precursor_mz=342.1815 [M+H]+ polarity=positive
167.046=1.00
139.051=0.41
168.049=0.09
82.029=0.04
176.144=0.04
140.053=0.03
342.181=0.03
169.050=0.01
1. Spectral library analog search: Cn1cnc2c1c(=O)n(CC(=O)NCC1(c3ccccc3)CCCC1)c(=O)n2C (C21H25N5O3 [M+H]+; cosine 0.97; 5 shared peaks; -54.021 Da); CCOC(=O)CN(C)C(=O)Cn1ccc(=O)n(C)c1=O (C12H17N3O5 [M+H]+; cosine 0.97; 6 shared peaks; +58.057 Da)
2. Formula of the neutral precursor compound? C19H23N3O3
3. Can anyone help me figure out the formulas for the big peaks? 176.144 C12H18N+; 167.046 C7H7N2O3+; 139.051 C6H7N2O2+
4. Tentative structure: CC(C)C1CCc2ccccc2N1C(=O)Cn1ccc(=O)n(C)c1=O
5. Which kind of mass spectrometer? Bruker timsTOF Pro 2
6. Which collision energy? 20 eV
7. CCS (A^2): 179.8
